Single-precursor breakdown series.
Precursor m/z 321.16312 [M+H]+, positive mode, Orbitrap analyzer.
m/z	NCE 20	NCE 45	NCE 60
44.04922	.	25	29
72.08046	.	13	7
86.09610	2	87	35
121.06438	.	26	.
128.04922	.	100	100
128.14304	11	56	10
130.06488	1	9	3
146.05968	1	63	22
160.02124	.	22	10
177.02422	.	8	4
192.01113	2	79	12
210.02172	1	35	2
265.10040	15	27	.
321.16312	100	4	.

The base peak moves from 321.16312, C17H25N2O2S+, at the lowest energy to 128.04922, C9H6N+, at the highest.
1. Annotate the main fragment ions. 265.10040 C13H17N2O2S+, 192.01113 C9H6NO2S+, 128.14304 C8H18N+, 128.04922 C9H6N+, 86.09610 C5H12N+, 72.08046 C4H10N+
2. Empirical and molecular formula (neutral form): C17H24N2O2S
3. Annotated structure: CCCCN(CCCC)S(=O)(=O)c1cccc2cccnc12
4. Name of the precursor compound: N,N-dibutyl-8-quinolinesulfonamide
